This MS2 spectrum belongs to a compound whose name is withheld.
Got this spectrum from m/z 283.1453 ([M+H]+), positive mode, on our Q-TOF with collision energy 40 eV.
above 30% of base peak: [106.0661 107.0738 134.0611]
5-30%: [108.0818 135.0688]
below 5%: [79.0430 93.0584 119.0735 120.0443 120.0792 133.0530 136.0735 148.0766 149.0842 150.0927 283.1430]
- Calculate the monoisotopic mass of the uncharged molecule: 282.1368
- Formula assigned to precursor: C17H19N2O2+
- Peak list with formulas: 149.0842 C9H11NO+; 135.0688 C8H9NO+; 134.0611 C8H8NO+; 119.0735 C8H9N+; 108.0818 C7H10N+; 107.0738 C7H9N+; 106.0661 C7H8N+; 79.0430 C5H5N+
- Peak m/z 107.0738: C7H9N+
- Loss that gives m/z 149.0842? C8H8NO
- Top-ranked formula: C17H18N2O2
- double_bond_equivalents: 10
- What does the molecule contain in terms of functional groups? amide; methoxy; benzene ring; pyridine
- Give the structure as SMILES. COc1ccc2c(c1)CCN2C(=O)C(C)c1cccnc1
